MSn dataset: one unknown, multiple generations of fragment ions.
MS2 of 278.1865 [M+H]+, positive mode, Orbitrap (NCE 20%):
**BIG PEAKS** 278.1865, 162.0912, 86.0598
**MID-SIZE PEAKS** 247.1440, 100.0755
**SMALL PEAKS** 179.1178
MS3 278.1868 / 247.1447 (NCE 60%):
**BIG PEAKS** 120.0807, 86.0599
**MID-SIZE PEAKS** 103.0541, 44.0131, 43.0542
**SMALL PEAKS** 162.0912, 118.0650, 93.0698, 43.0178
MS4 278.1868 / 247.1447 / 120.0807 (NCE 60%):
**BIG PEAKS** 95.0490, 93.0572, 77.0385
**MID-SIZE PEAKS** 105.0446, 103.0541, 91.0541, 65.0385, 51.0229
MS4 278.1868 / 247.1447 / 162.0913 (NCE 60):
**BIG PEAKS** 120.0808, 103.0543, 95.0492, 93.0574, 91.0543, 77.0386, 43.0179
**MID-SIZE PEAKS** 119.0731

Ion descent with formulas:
C15H24N3O2+, minus CH5N gives C14H19N2O2+, minus C6H9NO2 gives C8H10N+
C15H24N3O2+, minus CH5N gives C14H19N2O2+, minus C4H7NO gives C10H12NO+
Formula: C15H23N3O2
Smiles: CNCCCC(=O)NC(C)c1cccc(NC(C)=O)c1
